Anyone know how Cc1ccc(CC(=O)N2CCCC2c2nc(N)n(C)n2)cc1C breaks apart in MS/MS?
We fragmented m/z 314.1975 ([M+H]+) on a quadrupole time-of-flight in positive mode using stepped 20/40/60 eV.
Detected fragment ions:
78.035 4 C5H4N+
91.055 6 C7H7+
95.061 7
99.067 25 C3H7N4+
111.067 5 C4H7N4+
119.086 32 C9H11+
136.075 2
139.098 4 C6H11N4+
151.099 67 C7H11N4+
168.125 64 C7H14N5+
296.189 2 C17H22N5+
314.199 100 C17H24N5O+
Ion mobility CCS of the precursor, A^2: 180.6
